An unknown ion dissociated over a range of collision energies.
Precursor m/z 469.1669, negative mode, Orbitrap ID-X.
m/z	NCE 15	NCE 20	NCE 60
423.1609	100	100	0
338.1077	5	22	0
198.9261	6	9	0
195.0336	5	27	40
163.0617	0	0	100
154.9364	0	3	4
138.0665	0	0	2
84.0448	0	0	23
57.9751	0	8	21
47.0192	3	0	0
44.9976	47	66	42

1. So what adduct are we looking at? [M+HCOO]-
2. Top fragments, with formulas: 423.1609 C21H23N6O2S-, 338.1077 C17H16N5OS-, 84.0448 C4H6NO-
3. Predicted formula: C21H24N6O2S
4. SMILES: O=C(NCCc1c[nH]c2ccccc12)C1CCCN1c1nnc(N2CCCC2=O)s1
5. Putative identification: N-[2-(1H-indol-3-yl)ethyl]-1-[5-(2-oxopyrrolidin-1-yl)-1,3,4-thiadiazol-2-yl]pyrrolidine-2-carboxamide
